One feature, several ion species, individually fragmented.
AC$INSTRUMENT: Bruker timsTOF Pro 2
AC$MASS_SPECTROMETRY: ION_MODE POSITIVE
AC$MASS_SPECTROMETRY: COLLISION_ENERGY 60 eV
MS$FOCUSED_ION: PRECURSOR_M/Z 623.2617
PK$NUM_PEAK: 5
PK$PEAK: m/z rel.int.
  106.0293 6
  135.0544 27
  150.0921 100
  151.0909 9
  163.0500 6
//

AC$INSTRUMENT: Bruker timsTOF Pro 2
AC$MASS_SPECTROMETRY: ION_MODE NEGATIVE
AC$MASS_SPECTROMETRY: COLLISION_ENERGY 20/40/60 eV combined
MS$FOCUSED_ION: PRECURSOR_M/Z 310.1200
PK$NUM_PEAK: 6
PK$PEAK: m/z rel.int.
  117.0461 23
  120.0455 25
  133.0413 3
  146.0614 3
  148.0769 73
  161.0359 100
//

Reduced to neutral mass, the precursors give 311.1272 from 623.2617 as [2M+H]+; 311.1273 from 310.1200 as [M-H]-.
Formula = C17H17N3O3
Fragments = from the [M-H]- precursor, 161.0359 C8H5N2O2-; 148.0769 C9H10NO-; 133.0413 C7H5N2O-; 120.0455 C7H6NO-; 117.0461 C7H5N2-
Smiles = O=C(NCC(=O)N1CCCc2cccc(O)c21)c1cccnc1
Name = N-[2-(8-hydroxy-1,2,3,4-tetrahydroquinolin-1-yl)-2-oxoethyl]pyridine-3-carboxamide
